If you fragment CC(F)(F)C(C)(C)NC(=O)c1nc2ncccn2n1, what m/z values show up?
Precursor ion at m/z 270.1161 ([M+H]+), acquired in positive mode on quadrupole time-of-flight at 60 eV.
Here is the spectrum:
65.014;29
65.021;22 C2H3F2+
68.025;92
79.030;894
92.025;888
105.033;64
119.035;96 C5H3N4+
121.051;146 C5H5N4+
146.047;180
147.030;999 C6H3N4O+
165.041;37
CCS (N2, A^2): 160.3
